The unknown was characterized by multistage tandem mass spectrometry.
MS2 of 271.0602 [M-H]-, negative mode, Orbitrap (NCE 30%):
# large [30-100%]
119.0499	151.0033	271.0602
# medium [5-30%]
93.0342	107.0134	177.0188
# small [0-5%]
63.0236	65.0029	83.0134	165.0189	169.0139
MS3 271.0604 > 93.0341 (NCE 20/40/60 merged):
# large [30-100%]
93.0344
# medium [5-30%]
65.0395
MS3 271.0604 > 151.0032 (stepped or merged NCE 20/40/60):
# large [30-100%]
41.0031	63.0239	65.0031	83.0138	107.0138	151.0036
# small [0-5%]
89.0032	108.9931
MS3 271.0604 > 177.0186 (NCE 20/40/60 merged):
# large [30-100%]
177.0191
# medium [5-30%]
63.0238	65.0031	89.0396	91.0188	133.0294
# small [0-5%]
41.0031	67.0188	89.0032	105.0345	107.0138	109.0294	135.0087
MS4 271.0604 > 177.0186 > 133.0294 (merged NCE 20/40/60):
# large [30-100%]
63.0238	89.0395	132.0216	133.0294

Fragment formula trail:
C15H11O5- -(C9H6O4)-> C6H5O-
C15H11O5- -(C8H8O)-> C7H3O4-
C15H11O5- -(C6H6O)-> C9H5O4- -(CO2)-> C8H5O2-
- Formula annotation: C15H12O5
- Structural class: Flavans
- Name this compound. naringenin
- Can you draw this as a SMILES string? O=C1CC(c2ccc(O)cc2)Oc2cc(O)cc(O)c21
